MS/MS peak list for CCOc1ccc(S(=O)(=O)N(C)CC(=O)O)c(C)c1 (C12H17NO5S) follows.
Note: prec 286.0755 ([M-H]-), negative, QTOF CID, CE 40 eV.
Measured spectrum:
BEGIN PEAKS
(106.0426,68)
(122.0367,13)
(135.0813,100)
(170.0045,16)
(199.0439,49)
(228.0706,3)
END PEAKS
